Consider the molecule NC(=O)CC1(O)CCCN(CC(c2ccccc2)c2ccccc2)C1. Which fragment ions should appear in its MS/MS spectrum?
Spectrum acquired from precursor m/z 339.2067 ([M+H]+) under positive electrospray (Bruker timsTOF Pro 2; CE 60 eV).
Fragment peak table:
MAJOR (>30%): [165.0710 [C13H9+] 166.0784 [C13H10+] 103.0550 [C8H7+]]
MODERATE (5-30%): [179.0862 [C14H11+] 77.0391 [C6H5+] 178.0792 [C14H10+] 96.0816 [C6H10N+] 181.1025 [C14H13+]]
Collision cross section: 182.2
